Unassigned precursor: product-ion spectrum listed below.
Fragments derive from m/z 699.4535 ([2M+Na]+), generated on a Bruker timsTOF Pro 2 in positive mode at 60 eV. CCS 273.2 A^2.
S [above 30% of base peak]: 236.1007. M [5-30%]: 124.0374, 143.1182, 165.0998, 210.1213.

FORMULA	C17H30N4O3
GROUPS	amide; imide; tertiary amine; urea
SMILES	CC(C)NC(=O)CN(C)CC(=O)NC(=O)NCCC1=CCCCC1
